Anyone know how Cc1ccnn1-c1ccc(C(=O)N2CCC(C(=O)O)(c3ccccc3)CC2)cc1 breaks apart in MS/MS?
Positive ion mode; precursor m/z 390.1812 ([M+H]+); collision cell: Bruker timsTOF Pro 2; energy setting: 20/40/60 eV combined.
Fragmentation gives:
[116.0499; 11 (C8H6N+) | 130.0657; 5 (C9H8N+) | 156.0681; 2 (C10H8N2+) | 157.0768; 13 (C10H9N2+) | 160.1124; 3 (C11H14N+) | 185.0717; 100 (C11H9N2O+) | 344.1755; 3 (C22H22N3O+) | 390.1820; 18 (C23H24N3O3+)]
